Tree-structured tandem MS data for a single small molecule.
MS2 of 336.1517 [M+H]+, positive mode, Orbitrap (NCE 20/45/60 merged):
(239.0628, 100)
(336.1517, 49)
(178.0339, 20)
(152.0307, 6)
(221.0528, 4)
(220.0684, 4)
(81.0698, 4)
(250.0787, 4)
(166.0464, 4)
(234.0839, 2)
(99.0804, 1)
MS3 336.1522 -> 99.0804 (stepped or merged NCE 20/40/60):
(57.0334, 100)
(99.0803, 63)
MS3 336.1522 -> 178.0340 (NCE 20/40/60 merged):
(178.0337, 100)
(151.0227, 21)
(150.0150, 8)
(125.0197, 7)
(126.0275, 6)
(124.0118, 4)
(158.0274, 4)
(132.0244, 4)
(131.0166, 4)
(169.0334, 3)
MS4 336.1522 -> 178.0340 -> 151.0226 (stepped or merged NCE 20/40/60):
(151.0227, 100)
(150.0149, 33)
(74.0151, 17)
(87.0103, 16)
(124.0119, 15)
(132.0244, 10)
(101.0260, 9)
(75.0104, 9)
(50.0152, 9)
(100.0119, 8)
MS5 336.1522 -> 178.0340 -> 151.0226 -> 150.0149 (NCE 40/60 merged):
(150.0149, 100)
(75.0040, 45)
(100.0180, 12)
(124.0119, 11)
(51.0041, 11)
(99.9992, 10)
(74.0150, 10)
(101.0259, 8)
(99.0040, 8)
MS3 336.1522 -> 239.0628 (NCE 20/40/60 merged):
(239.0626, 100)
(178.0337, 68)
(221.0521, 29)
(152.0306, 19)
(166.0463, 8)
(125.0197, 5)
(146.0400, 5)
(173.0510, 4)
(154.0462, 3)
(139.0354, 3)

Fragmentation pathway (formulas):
C17H20F2N3O2+ -(C11H9F2N3O)-> C6H11O+
C17H20F2N3O2+ -(C8H16NO2)-> C9H4F2N2+ -(CHN)-> C8H3F2N+ -(H)-> C8H2F2N+
formula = C17H19F2N3O2
smiles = n1(-c2ccc(F)cc2F)nc(C(=O)NCC2CCCOC2)cc1C
